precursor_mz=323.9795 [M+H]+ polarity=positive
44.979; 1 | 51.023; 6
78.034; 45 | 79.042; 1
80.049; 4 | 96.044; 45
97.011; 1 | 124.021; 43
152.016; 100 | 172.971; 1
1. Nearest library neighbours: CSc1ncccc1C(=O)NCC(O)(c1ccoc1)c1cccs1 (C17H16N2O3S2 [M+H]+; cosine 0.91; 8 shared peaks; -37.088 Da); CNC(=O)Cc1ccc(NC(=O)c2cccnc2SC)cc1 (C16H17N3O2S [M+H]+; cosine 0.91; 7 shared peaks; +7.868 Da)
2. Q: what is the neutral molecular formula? C12H10BrN3OS
3. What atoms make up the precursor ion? C12H11BrN3OS+
4. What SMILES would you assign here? O=C(CSc1ccccn1)Nc1ccc(Br)cn1
5. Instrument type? Orbitrap ID-X, MSn scans merged into one pseudo-MS2
6. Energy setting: merged NCE 15/20/40/60
